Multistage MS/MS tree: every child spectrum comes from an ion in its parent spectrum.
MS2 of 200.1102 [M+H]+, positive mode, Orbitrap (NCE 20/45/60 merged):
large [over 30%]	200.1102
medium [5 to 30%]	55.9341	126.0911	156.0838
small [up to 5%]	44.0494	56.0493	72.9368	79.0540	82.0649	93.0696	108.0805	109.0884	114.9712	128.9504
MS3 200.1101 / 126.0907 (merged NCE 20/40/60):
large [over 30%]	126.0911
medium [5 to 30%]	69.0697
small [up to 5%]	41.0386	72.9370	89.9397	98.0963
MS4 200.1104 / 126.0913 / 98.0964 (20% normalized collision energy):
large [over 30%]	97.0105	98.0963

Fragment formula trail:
C10H18NOS+, minus C3H6S gives C7H12NO+, minus CO gives C6H12N+
{"formula": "C10H17NOS", "class": "Organoheterocyclic compounds > Azaspirodecane derivatives", "smiles": "CC1OC2(CS1)CN1CCC2CC1", "name": "Cevimeline"}
